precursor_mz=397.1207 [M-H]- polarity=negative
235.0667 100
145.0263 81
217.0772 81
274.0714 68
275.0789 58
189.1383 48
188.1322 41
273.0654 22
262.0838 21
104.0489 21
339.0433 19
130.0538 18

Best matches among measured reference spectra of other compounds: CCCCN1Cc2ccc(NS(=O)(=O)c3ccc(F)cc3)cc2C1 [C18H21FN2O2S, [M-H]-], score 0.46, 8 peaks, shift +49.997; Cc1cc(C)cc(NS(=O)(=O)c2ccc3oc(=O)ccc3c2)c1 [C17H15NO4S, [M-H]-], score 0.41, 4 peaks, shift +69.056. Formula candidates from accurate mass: C19H21F3N2O2S (+1.0 ppm), C16H28ClFN2O2S2 (+3.8 ppm), C13H19F4N6O2P (+9.2 ppm), C14H26ClF3O7 (-9.9 ppm); 171 CHNOPSFCl formulas within 10 ppm. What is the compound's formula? C19H21F3N2O2S. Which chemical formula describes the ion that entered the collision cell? C19H20F3N2O2S-. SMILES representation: C(CCC)N1Cc2ccc(NS(=O)(=O)c3ccccc3C(F)(F)F)cc2C1. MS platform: Bruker timsTOF Pro 2. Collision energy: 60 eV. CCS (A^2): 205.5.
